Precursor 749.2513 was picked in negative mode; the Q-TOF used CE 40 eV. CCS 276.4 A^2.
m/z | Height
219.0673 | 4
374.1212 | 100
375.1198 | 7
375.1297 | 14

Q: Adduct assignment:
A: [2M-H]-
Q: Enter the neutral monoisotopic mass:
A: 375.1282
Q: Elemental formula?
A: C20H19F2NO4
Q: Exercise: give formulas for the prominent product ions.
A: 374.1212 C20H18F2NO4-
